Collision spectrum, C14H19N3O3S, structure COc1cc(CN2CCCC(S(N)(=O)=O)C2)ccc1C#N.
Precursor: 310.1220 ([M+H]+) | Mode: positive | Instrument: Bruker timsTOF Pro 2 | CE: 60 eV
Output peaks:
89.0389 999
146.0606 673
77.0388 638
116.0497 538
103.0419 486
91.0546 484
118.0653 237
105.0338 208
Collision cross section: 178.1
